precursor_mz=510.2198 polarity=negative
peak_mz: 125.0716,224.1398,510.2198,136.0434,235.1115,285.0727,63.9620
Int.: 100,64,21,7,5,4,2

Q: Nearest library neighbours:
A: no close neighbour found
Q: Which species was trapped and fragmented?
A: [M-H]-
Q: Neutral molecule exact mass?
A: 511.2287
Q: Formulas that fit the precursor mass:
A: C21H36F3N5O2S2 (+1.6 ppm), C23H37N5O4S2 (-3.2 ppm), C18H40F2N3O7PS (-4.3 ppm), C25H32F3N3O5 (-4.6 ppm); 135 CHNOPSFCl formulas within 5 ppm
Q: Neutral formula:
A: C23H37N5O4S2
Q: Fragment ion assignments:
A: 285.0727 C12H17N2O2S2-, 224.1398 C11H18N3O2-, 136.0434 C4H10NO2S-, 125.0716 C6H9N2O-
Q: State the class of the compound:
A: Benzenoids / Benzene and substituted derivatives
Q: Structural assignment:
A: CCNCCS(=O)(=O)NCC1(c2ccccc2)SC(NC(=O)C(C)(C)C)=NN1C(=O)C(C)(C)C
Q: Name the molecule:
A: Litronesib
Q: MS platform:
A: Orbitrap ID-X
Q: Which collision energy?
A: stepped or merged NCE 20/30/60
